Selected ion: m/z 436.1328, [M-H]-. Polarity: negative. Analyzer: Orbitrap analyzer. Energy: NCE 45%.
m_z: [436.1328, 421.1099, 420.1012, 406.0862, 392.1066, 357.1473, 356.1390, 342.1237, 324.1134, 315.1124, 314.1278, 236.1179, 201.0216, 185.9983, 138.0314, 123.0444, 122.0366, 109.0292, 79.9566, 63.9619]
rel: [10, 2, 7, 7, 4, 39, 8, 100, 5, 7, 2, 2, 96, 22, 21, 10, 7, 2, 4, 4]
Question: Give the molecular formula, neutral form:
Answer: C23H23N3O4S
Question: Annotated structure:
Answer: COc1ccc(S(=O)(=O)Nc2cc(-c3cn4ccc(C)cc4n3)ccc2C)cc1OC
Question: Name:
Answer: 3,4-DIMETHOXY-N-(2-METHYL-5-{7-METHYLIMIDAZO[1,2-A]PYRIDIN-2-YL}PHENYL)BENZENE-1-SULFONAMIDE
